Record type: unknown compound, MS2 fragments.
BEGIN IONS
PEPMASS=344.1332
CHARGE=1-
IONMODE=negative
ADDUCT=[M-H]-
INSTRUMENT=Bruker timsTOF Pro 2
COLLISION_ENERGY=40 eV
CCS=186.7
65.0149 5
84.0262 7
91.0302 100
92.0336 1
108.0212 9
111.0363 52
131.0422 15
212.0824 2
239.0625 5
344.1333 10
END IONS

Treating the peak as [M-H]- leaves a neutral of 344.1332 + 1.0073 = 345.1405 Da.
Elemental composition C17H17F2N5O (+1.0 ppm, RDBE 11), picked from 59 formulas within 10 ppm.
Candidate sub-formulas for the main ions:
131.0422 C5H5F2N2-, loss of C12H11N3O
111.0363 C5H4FN2-, loss of C12H12FN3O
108.0212 C4H2N3O-, loss of C13H14F2N2
91.0302 C5H3N2-, loss of C12H13F2N3O
65.0149 C3HN2-, loss of C14H15F2N3O
Fragmentation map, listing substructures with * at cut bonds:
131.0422 *c1ccn(CC(F)F)n1
We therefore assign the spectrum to Cc1ccc(Cn2nccc2NC(=O)c2ccn(CC(F)F)n2)cc1, a compound of formula C17H17F2N5O.
Isomers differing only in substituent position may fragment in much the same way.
